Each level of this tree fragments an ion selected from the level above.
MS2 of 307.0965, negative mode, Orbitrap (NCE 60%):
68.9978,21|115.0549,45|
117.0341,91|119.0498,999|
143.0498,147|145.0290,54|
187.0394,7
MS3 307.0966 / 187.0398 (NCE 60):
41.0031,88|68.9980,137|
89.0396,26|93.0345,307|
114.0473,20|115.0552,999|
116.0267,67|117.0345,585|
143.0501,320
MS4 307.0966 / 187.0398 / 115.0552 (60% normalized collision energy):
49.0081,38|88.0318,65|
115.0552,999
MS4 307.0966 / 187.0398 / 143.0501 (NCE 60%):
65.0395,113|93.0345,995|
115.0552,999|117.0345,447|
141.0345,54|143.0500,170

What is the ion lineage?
C19H15O4-, minus C8H8O gives C11H7O3-, minus C2O3 gives C9H7-
C19H15O4-, minus C8H8O gives C11H7O3-, minus CO2 gives C10H7O-
1. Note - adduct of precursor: [M-H]-
2. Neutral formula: C19H16O4
3. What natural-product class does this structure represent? Shikimates and Phenylpropanoids / Diarylheptanoids / Linear diarylheptanoids
4. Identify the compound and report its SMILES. c1cc(O)ccc1C=CC(=O)CC(=O)C=Cc1ccc(O)cc1
5. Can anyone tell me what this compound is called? Bisdemethoxycurcumin
